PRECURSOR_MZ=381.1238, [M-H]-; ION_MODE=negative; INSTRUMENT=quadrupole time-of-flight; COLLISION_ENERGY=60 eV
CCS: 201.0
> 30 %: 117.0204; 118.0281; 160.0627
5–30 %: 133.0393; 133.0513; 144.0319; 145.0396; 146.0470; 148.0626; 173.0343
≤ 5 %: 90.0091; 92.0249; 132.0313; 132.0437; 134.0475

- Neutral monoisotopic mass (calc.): 382.1309
- Formula: C19H19ClN6O
- What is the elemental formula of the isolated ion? C19H18ClN6O-
- Fragment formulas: 160.0627 C7H6N5-, 148.0626 C6H6N5-, 146.0470 C6H4N5-, 144.0319 C6H2N5-, 133.0513 C6H5N4-, 132.0437 C8H6NO-, 132.0313 C5H2N5-, 117.0204 C5HN4-
- Signature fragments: 134.0475 = deprotonated adenine
- Which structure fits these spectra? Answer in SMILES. CN(CC(=O)N1CC=C(c2ccccc2Cl)CC1)c1ncnc2nc[nH]c12
- Any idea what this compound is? 1-[4-(2-chlorophenyl)-1,2,3,6-tetrahydropyridin-1-yl]-2-[methyl(7H-purin-6-yl)amino]ethan-1-one
